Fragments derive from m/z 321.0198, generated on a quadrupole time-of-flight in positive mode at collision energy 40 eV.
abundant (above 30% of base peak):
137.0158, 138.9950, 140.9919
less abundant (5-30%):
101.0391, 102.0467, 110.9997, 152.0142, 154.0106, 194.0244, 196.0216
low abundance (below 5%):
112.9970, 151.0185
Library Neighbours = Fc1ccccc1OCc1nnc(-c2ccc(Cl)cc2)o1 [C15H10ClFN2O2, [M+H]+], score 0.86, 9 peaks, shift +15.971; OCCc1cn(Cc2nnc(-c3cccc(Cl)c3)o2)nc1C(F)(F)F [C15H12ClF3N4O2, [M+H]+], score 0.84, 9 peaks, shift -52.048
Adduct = [M+H]+
Neutral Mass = 320.0119
Candidate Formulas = C15H10Cl2N2O2 (+1.8 ppm), C7H8ClF3N4O5 (-3.2 ppm), C8H12ClF2N2O5P (-4.7 ppm), C9H10ClF4N2O2P (+6.5 ppm), C16H5ClN4O2 (+7.6 ppm); 101 CHNOPSFCl formulas within 10 ppm
Formula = C15H10Cl2N2O2
Smiles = Clc1ccc(-c2nnc(COc3ccccc3Cl)o2)cc1
